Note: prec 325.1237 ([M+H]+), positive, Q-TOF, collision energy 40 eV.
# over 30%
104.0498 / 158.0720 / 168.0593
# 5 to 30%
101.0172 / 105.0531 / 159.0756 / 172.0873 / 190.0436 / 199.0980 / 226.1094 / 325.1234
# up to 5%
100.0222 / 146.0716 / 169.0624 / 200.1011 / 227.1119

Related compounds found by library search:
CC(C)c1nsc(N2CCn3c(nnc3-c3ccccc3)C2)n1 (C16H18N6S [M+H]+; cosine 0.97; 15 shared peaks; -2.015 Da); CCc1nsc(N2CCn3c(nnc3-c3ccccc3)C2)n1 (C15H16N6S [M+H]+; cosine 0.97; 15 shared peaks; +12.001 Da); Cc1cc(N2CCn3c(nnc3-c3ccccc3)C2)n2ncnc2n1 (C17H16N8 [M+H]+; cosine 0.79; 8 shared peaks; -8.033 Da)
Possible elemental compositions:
C16H16N6S (+2.2 ppm), C8H20F3N4O4P (-3.1 ppm), C15H26ClFS2 (+4.9 ppm); 60 CHNOPSFCl formulas within 10 ppm
Based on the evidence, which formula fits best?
C16H16N6S
Key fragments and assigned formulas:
199.0980 C11H11N4+; 168.0593 C7H10N3S+; 158.0720 C9H8N3+
Putative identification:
3-cyclopropyl-5-{3-phenyl-5H,6H,7H,8H-[1,2,4]triazolo[4,3-a]pyrazin-7-yl}-1,2,4-thiadiazole
Give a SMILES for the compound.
c1ccc(-c2nnc3n2CCN(c2nc(C4CC4)ns2)C3)cc1
